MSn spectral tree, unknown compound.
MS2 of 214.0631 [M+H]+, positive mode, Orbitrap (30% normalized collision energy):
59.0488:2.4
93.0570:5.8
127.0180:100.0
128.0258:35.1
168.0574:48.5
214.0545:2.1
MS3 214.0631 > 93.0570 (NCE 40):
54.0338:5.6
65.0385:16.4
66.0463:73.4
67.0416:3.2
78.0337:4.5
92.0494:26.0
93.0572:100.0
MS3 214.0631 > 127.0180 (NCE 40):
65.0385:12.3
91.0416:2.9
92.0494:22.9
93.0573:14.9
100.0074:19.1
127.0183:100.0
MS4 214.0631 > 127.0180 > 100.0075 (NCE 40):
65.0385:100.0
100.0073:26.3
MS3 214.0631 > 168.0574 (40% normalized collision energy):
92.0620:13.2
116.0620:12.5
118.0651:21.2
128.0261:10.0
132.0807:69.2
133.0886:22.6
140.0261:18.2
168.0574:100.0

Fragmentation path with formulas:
C10H13ClNO2+ -(C4H6ClO2)-> C6H7N+
C10H13ClNO2+ -(CH2O2)-> C9H11ClN+
Which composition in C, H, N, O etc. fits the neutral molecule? C10H12ClNO2. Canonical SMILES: CC(C)(Nc1ccc(Cl)cc1)C(=O)O.
